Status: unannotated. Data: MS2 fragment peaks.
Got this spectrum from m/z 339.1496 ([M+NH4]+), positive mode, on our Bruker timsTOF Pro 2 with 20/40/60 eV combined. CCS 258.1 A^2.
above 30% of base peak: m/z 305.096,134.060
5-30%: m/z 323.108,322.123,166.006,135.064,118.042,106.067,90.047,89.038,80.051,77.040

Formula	C15H19N3O3S
Smiles	CC(C)(C)c1noc(CS(=O)Cc2cccc(C(N)=O)c2)n1
